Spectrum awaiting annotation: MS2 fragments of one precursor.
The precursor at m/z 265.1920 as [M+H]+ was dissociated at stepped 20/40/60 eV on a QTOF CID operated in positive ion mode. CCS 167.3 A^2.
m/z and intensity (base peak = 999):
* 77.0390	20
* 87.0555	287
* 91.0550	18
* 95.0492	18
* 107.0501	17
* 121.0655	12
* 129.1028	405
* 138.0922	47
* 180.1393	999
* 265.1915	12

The [M+H]+ assignment implies a neutral mass of 265.1920 - 1.0073 = 264.1847 Da.
Q: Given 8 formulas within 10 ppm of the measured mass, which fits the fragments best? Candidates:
C12H25FN2O3 -0.7 ppm, 38%
C8H24N8S +1.0 ppm, 93%
C15H24N2O2 +3.6 ppm, 100%
C10H25ClN6 +6.8 ppm, 40%
C8H21FN8O +9.4 ppm, 93%
Going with C15H24N2O2 here - most fragments fit it, +3.6 ppm off, RDBE 5.
Fragment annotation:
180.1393 C11H18NO+, loss of C4H7NO
138.0922 C8H12NO+, loss of C7H13NO
129.1028 C6H13N2O+, loss of C9H12O
87.0555 C3H7N2O+, loss of C12H18O
Which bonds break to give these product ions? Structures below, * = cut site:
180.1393 *NCCOc1ccccc1C(C)C
138.0922 *NCCOc1ccccc1*
129.1028 *CCNC(=O)NC(C)C
Result: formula C15H24N2O2, SMILES CC(C)NC(=O)NCCOc1ccccc1C(C)C
